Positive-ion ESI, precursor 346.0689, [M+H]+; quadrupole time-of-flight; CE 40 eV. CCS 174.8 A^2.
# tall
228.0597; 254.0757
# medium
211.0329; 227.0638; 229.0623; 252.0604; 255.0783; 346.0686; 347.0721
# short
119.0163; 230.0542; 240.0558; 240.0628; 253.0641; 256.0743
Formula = C16H15N3O2S2
Groups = aniline nitrogen, benzene ring, thiophene, pyrimidine
Smiles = O=S1(=O)CCC(Nc2ncnc3scc(-c4ccccc4)c23)C1
